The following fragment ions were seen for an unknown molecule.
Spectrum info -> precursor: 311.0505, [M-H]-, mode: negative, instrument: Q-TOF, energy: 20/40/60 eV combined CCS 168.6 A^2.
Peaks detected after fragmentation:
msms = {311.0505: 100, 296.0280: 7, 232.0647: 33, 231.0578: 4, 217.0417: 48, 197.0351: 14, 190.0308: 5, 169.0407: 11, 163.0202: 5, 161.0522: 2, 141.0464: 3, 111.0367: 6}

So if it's [M-H]-, the molecule itself is 311.0505 + 1.0073 = 312.0578 Da.
Mass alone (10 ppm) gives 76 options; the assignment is C13H13FN2O4S, error -0.7 ppm, RDBE 8.
Explained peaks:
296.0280 C12H9FN2O4S-, loss of a methyl radical (CH3)
111.0367 C5H4FN2-, loss of C8H8O4S
Our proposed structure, COc1ccc(S(=O)(=O)Nc2ccc(F)cn2)cc1OC, matches the formula C13H13FN2O4S.
